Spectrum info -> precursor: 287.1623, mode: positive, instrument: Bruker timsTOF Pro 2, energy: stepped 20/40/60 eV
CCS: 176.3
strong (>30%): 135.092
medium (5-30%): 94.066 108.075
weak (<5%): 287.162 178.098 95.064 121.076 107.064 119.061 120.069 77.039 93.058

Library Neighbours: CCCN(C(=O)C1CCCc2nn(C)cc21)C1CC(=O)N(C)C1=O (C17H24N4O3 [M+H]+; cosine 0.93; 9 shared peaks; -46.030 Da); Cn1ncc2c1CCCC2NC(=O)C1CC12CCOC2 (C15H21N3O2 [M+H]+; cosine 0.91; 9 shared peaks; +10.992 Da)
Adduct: [M+H]+
Formula: C14H18N6O
Precursor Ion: C14H19N6O+
Rdbe: 9
Smiles: Cn1cc2c(n1)CCCC2NC(=O)c1cn(C2CC2)nn1
Name: 1-cyclopropyl-N-(2-methyl-4,5,6,7-tetrahydro-2H-indazol-4-yl)-1H-1,2,3-triazole-4-carboxamide
